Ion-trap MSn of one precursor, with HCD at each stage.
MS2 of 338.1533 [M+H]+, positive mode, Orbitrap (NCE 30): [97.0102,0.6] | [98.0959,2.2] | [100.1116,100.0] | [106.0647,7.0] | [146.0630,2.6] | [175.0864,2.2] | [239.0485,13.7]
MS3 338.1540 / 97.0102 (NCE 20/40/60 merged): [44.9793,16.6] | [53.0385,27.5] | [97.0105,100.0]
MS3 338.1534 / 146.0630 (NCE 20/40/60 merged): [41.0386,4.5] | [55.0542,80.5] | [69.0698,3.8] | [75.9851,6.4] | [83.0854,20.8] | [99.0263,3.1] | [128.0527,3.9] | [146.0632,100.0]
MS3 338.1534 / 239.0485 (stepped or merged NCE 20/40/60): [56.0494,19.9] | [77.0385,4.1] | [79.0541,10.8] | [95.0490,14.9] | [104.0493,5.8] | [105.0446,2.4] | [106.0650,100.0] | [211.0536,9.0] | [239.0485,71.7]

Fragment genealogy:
C16H24N3O3S+, minus C10H12N2O2 gives C6H12NOS+
C16H24N3O3S+, minus C6H13N gives C10H11N2O3S+
Formula: C16H23N3O3S
Smiles: CC1CCN(S(=O)(=O)NC2CCN(c3ccccc3)C2=O)CC1
Name: 4-methyl-N-(2-oxo-1-phenylpyrrolidin-3-yl)piperidine-1-sulfonamide
